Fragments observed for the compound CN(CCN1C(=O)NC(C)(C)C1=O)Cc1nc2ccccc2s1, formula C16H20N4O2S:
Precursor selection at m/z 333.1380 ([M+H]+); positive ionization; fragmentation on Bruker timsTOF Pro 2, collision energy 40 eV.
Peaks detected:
	112.0762   0.09 [C6H10NO+]
	127.0874   0.56 [C6H11N2O+]
	148.0219   0.05 [C8H6NS+]
	155.0824   1.00 [C7H11N2O2+]
	198.1244   0.31 [C9H16N3O2+]
Ion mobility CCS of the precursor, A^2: 175.9
